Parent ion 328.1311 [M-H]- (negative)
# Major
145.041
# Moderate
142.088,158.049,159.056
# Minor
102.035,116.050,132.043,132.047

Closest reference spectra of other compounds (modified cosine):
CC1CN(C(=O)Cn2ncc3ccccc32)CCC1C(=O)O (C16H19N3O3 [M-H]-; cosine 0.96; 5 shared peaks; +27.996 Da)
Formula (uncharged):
C17H19N3O4
Deduce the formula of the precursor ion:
C17H18N3O4-
Identify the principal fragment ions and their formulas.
159.056 C9H7N2O-; 158.049 C9H6N2O-; 145.041 C8H5N2O-; 142.088 C7H12NO2-
Output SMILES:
O=C(Cn1cnc2ccccc2c1=O)NC1(C(=O)O)CCCCC1
Which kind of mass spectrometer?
Bruker timsTOF Pro 2
Which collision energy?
60 eV
Collision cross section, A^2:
184.2
